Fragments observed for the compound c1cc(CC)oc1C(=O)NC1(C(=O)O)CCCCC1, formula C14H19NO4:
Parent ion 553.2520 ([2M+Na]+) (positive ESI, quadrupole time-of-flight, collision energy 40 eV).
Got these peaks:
S (over 30%)	288.122
M (5 to 30%)	120.078 162.053 163.037
CCS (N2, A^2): 243.2
